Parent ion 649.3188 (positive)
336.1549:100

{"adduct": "[2M+Na]+", "formula": "C15H19N7O", "instrument": "Bruker timsTOF Pro 2", "collision_energy": "40 eV", "ccs": "247.9"}
